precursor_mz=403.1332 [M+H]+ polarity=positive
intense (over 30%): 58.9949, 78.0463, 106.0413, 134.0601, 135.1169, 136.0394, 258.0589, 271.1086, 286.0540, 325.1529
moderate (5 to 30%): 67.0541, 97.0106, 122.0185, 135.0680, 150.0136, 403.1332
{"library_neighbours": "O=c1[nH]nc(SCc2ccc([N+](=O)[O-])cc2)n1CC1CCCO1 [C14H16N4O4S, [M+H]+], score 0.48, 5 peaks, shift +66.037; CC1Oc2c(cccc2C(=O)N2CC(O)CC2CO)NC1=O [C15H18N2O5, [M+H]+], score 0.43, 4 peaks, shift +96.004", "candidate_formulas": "C19H20FN4O3P (+0.5 ppm), C11H22F4N2O9 (-0.5 ppm), C20H22N2O5S (+2.4 ppm), C9H23Cl2F3N8O2 (-3.5 ppm); 89 CHNOPSFCl formulas within 5 ppm", "formula": "C20H22N2O5S", "smiles": "CCOC(=O)C1CSC(Cc2ccc(OCc3ccc([N+](=O)[O-])cc3)cc2)N1", "instrument": "Orbitrap ID-X", "collision_energy": "NCE 20/30/60 merged"}
